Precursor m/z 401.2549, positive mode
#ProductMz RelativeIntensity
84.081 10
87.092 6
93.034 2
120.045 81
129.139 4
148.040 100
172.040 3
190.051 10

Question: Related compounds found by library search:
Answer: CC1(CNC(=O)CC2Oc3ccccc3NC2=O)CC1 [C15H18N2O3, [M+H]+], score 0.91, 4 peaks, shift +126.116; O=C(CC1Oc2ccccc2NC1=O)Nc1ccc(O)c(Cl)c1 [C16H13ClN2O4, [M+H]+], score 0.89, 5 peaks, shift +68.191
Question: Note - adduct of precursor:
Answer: [M+H]+
Question: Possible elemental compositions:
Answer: C22H32N4O3 (+0.5 ppm), C16H33N8O2P (+3.0 ppm), C20H31F3N4O (+6.6 ppm), C18H36N6S2 (+8.3 ppm), C16H38FN4O2PS (+9.8 ppm); 53 CHNOPSFCl formulas within 10 ppm
Question: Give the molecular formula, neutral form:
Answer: C22H32N4O3
Question: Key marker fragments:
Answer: 84.081 = tetrahydropyridinium (piperidine type)
Question: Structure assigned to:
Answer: 2-(2-oxo-2-{4-[4-(propan-2-yl)piperazin-1-yl]piperidin-1-yl}ethyl)-3,4-dihydro-2H-1,4-benzoxazin-3-one
Question: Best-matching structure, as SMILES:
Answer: CC(C)N1CCN(C2CCN(C(=O)CC3Oc4ccccc4NC3=O)CC2)CC1
Question: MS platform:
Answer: Bruker timsTOF Pro 2
Question: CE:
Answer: 60 eV
Question: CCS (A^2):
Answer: 192.9
